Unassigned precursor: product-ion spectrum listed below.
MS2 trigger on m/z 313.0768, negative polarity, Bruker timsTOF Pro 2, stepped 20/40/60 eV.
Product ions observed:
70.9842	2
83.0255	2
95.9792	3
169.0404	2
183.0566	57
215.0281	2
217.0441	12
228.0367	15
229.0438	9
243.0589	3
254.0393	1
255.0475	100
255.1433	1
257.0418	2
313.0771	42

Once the [M-H]- adduct is accounted for, M = 313.0768 + 1.0073 = 314.0841 Da.
Elemental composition C15H14N4O2S (+1.0 ppm, RDBE 11), picked from 64 formulas within 10 ppm.
Consistent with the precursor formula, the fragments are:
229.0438 C12H9N2OS-, loss of C3H4N2O
217.0441 C11H9N2OS-, loss of C4H4N2O
183.0566 C11H7N2O-, loss of C4H6N2OS
Explained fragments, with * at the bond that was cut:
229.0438 *CSc1nc(=O)c(C)c(-c2ccccc2)[nH]1
217.0441 *Sc1nc(=O)c(C)c(-c2ccccc2)[nH]1
183.0566 *c1nc(=O)c(C)c(-c2ccccc2)[nH]1
Taken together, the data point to Cc1c(-c2ccccc2)[nH]c(SCc2nnc(C)o2)nc1=O (C15H14N4O2S).
